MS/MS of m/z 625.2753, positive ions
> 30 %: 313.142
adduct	[2M+H]+
formula	C15H16N6O2
fragments	313.142 C15H17N6O2+
rdbe	11
instrument	Bruker timsTOF Pro 2
collision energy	20 eV
ccs	229.4
